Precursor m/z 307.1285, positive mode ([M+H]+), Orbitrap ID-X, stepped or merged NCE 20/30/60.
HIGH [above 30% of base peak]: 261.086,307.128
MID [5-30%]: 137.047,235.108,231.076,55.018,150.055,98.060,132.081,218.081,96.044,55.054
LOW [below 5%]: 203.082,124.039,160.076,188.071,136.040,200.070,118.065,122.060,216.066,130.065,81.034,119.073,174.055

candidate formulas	C15H18N2O5 (-1.1 ppm), C10H19ClN6O3 (+1.7 ppm), C21H16F2 (-2.6 ppm); 20 CHNOPSFCl formulas within 5 ppm
formula	C15H18N2O5
fragments	261.086 C13H13N2O4+, 235.108 C12H15N2O3+, 137.047 C7H7NO2+
neutral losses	C2H6O (ethanol) to 261.086
rdbe	8
smiles	CCOC(=O)NCC1CC(=O)N(c2ccc3c(c2)OCO3)C1
